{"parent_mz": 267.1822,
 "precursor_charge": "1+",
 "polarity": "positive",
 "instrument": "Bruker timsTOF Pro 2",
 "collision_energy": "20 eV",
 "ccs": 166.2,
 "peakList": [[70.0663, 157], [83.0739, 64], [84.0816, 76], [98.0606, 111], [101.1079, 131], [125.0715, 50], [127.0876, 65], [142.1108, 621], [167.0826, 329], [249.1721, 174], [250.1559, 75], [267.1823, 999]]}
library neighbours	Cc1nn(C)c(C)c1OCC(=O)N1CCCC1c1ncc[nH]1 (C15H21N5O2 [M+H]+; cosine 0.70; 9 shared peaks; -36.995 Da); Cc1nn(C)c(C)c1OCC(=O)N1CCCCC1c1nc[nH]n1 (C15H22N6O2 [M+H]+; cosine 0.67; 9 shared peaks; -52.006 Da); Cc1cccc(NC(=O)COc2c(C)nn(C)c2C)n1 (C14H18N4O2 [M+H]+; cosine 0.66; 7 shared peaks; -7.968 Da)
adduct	[M+H]+
formula	C13H22N4O2
fragments	250.1559 C13H20N3O2+; 249.1721 C13H21N4O+; 167.0826 C8H11N2O2+; 142.1108 C7H14N2O+; 101.1079 C5H13N2+; 98.0606 C5H8NO+; 84.0816 C5H10N+; 70.0663 C4H8N+
neutral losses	H3N (ammonia) to 250.1559; H2O (water) to 249.1721
diagnostic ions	70.0663 = pyrrolinium (proline/pyrrolidine immonium)
smiles	Cc1nn(C)c(C)c1OCC(=O)N1CCCC1CN
